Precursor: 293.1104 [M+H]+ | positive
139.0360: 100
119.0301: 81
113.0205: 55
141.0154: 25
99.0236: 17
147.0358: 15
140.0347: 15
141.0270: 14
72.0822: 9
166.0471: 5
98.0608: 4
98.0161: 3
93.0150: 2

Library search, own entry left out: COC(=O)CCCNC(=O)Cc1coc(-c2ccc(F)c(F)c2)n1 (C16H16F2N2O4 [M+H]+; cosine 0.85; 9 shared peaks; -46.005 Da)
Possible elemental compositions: C7H16ClF3N6O (+1.7 ppm), C6H16F3N6O2P (+2.3 ppm), C15H14F2N2O2 (+2.7 ppm), C15H17FN2OS (-4.9 ppm); 37 CHNOPSFCl formulas within 10 ppm
Chemical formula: C15H14F2N2O2
Which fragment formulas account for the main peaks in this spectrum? 166.0471 C9H6F2N+; 113.0205 C6H3F2+; 98.0608 C5H8NO+; 72.0822 C4H10N+
To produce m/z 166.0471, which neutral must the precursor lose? C6H9NO2
Output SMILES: O=C(Cc1coc(-c2ccc(F)c(F)c2)n1)N1CCCC1
Instrument: Bruker timsTOF Pro 2
Energy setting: 60 eV
Collision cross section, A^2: 164.7
